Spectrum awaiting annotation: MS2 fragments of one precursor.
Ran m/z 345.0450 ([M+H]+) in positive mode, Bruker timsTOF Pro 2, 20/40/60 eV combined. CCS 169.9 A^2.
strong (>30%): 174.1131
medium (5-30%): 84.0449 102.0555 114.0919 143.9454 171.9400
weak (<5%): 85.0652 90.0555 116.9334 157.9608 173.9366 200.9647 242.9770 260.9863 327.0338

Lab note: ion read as [M+H]+, so M = 345.0450 - 1.0073 = 344.0377 Da.
The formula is C13H17BrN2O4 (+1.6 ppm, RDBE 6).
Diagnostic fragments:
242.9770 C8H8BrN2O2+, loss of C5H10O2
174.1131 C8H16NO3+, loss of C5H2BrNO
171.9400 C5H3BrNO+, loss of C8H15NO3
143.9454 C4H3BrN+, loss of C9H15NO4
114.0919 C6H12NO+, loss of C7H6BrNO3
102.0555 C4H8NO2+, loss of C9H10BrNO2
84.0449 C4H6NO+, loss of C9H12BrNO3
Taken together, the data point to O=C(O)CCN(C(=O)c1cc(Br)c[nH]1)C1CCOCC1 (C13H17BrN2O4).
